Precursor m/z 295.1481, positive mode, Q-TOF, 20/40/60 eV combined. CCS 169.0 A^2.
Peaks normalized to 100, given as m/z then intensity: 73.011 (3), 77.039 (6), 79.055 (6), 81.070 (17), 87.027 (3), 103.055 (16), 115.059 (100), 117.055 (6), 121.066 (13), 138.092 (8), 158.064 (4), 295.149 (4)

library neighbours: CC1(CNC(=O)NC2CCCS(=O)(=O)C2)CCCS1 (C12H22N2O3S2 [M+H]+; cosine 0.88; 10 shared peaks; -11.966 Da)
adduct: [M+H]+
neutral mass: 294.1402
formula: C15H22N2O2S
smiles: CC1(CNC(=O)NC(CO)c2ccccc2)CCCS1
